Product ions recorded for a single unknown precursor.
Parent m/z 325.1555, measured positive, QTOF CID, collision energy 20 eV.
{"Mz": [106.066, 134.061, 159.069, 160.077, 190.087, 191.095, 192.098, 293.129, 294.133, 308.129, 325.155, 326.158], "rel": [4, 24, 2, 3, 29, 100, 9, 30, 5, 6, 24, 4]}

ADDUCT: [M+H]+
FORMULA: C19H20N2O3
SMILES: COC(=O)c1cccc2c1CCCN2Cc1ccc(C(N)=O)cc1
